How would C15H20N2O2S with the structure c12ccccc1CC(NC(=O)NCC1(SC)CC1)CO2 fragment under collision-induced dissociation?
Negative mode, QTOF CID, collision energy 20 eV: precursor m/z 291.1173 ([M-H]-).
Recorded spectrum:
291.1178 / 100 <C15H19N2O2S->
148.0765 / 50 <C9H10NO->
159.0587 / 25 <C6H11N2OS->
243.1170 / 20
107.0510 / 11 <C7H7O->
111.0550 / 6 <C5H7N2O->
174.0531 / 4
183.0629 / 4
248.1109 / 4 <C14H18NOS->
290.1084 / 3
Collision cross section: 171.5
